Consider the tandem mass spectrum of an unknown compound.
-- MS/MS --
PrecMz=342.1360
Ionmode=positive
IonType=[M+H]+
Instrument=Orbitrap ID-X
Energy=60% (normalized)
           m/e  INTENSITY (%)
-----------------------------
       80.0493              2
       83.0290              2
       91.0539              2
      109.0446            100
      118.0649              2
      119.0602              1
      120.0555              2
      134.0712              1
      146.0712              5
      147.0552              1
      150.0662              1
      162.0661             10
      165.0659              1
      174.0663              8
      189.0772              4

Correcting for [M+H]+, the parent compound comes out at 342.1360 - 1.0073 = 341.1287 Da.
Taking C17H16FN5O2 from the 27 candidates at 5 ppm (-0.2 ppm error, RDBE 12).
Candidate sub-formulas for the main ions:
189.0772 C9H9N4O+, loss of C8H8FNO
174.0663 C9H8N3O+, loss of C8H9FN2O
162.0661 C8H8N3O+, loss of C9H9FN2O
146.0712 C8H8N3+, loss of C9H9FN2O2
109.0446 C7H6F+, loss of C10H11N5O2; fluorobenzyl
Conclusion: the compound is O=C(NCc1ccc(F)cc1)N1CCc2nc3cc[nH]n3c(=O)c2C1, formula C17H16FN5O2.
